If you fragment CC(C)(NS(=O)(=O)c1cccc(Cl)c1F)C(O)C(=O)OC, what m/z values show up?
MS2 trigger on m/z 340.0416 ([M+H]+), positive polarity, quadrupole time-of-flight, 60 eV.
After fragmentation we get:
strong (>30%): 163.0174 191.0112
medium (5-30%): 128.9896 [C6H3ClF+] 166.0542 [C5H12NO3S+] 108.9831 [C6H2Cl+] 85.0637 [C5H9O+] 134.0655 94.0220 [C6H3F+] 154.0539 [C4H12NO3S+] 136.0857 120.0253 81.0320
